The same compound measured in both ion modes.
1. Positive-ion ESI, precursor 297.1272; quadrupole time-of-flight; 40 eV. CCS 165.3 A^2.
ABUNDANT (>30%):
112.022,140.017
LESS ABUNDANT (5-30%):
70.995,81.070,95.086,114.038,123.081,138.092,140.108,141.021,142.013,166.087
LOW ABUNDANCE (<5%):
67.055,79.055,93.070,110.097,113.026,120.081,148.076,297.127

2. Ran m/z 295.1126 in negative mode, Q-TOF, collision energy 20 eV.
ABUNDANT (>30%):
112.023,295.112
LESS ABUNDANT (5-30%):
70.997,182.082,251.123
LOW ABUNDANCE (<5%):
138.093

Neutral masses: 296.1199 from 297.1272 as [M+H]+; 296.1199 from 295.1126 as [M-H]-.
formula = C14H20N2O3S
fragments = from the [M+H]+ precursor, 140.108 C8H14NO+, 140.017 C6H6NOS+, 138.092 C8H12NO+, 112.022 C5H6NS+, 95.086 C7H11+
smiles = Cc1nc(C)c(C(=O)N2CCCCC2CCC(=O)O)s1
